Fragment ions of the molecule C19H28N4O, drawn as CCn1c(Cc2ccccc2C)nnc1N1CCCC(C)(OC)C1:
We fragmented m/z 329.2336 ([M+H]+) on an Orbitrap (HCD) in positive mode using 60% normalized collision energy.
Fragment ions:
+++ (>30%) at m/z 269.1762 [C16H21N4+]; 149.0818 [C7H9N4+]; 229.1445 [C13H17N4+]; 201.1132 [C11H13N4+]; 127.0611; 105.0695 [C8H9+].
++ (5-30%) at m/z 241.1449 [C14H17N4+]; 81.0569 [C5H7N+]; 215.1287 [C12H15N4+]; 109.0503 [C4H5N4+]; 81.0696 [C6H9+]; 55.0540 [C4H7+]; 177.1125 [C9H13N4+]; 253.1440 [C15H17N4+]; 110.0706 [C5H8N3+]; 54.0335 [C3H4N+]; 109.0638 [C7H9O+]; 108.0552 [C5H6N3+]; 67.0289; 79.0541 [C6H7+].
